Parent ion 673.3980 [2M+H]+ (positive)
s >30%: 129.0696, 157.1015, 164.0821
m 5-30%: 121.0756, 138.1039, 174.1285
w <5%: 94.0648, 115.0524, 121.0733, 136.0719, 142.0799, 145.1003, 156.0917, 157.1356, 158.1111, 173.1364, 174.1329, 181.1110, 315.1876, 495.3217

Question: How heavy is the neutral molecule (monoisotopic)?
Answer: 336.1950
Question: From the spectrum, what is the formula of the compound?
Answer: C20H24N4O
Question: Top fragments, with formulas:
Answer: 164.0821 C8H10N3O+; 157.1015 C12H13+; 129.0696 C10H9+
Question: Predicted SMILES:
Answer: O=C(NCC1CC12CCc1ccccc12)NC1CCc2[nH]ncc2C1
Question: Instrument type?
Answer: Bruker timsTOF Pro 2
Question: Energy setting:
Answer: 60 eV
Question: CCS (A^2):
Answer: 259.0
